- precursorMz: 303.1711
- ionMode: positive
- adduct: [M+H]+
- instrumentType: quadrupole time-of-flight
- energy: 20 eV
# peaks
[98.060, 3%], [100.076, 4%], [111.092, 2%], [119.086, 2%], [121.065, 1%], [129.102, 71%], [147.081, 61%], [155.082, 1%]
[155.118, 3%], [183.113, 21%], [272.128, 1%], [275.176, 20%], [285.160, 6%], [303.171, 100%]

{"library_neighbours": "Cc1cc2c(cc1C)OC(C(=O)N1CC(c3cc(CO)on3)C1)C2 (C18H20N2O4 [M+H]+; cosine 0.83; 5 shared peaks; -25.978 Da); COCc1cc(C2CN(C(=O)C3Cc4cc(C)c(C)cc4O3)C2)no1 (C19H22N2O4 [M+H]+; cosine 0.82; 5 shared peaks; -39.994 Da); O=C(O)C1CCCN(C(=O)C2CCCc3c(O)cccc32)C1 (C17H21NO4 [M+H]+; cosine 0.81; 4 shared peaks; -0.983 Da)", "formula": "C17H22N2O3", "fragments": "285.160 C17H21N2O2+, 275.176 C16H23N2O2+, 183.113 C9H15N2O2+, 147.081 C10H11O+, 129.102 C6H13N2O+", "smiles": "c12ccc(C)cc1CCC(C(=O)N1CCC(C(=O)NC)C1)O2"}
